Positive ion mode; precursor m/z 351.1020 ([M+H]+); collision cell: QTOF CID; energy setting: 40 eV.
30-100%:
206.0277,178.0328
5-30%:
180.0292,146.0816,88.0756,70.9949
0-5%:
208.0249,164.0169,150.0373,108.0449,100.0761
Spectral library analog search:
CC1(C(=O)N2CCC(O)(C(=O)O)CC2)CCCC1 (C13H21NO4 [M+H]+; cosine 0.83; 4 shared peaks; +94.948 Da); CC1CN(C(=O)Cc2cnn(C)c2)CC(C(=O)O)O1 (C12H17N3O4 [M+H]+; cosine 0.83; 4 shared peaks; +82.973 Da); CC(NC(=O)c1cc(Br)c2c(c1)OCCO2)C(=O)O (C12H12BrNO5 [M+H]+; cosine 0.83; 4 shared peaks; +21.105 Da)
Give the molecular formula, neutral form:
C16H18N2O5S
What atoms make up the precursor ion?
C16H19N2O5S+
Q: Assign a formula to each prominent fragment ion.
206.0277 C10H8NO2S+; 178.0328 C9H8NOS+; 146.0816 C6H12NO3+; 108.0449 C6H6NO+; 100.0761 C5H10NO+; 88.0756 C4H10NO+
Sum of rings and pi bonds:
9
Groups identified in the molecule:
ester; amide; morpholine; furan; thiazole
Top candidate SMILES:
c1(-c2ccc(C)o2)nc(CC(=O)OCC(=O)N2CCOCC2)cs1
Identify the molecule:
2-(morpholin-4-yl)-2-oxoethyl 2-[2-(5-methylfuran-2-yl)-1,3-thiazol-4-yl]acetate
